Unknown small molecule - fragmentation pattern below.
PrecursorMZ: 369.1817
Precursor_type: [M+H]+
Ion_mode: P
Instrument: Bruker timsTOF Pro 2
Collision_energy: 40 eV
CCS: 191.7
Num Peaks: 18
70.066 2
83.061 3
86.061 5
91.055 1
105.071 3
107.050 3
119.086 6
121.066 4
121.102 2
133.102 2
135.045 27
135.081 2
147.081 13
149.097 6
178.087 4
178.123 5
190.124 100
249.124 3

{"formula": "C21H24N2O4", "smiles": "Cc1ccc2c(c1)CN(C(C)C(=O)NCc1ccc(C(=O)O)cc1)CCO2", "name": "4-{[2-(7-methyl-2,3,4,5-tetrahydro-1,4-benzoxazepin-4-yl)propanamido]methyl}benzoic acid"}
